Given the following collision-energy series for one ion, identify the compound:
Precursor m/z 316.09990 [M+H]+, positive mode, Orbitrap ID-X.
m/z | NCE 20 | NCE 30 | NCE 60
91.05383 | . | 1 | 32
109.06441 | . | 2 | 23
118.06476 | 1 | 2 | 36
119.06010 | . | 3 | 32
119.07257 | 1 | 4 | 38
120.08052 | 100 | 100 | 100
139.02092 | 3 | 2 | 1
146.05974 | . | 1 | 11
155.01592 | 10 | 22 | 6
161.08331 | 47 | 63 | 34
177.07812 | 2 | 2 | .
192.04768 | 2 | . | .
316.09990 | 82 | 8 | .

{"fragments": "161.08331 C10H11NO+; 155.01592 C7H7O2S+; 146.05974 C9H8NO+; 120.08052 C8H10N+; 119.07257 C8H9N+; 118.06476 C8H8N+; 91.05383 C7H7+", "formula": "C17H17NO3S", "smiles": "Cc1ccc(S(=O)(=O)CC(=O)N2CCc3ccccc32)cc1"}
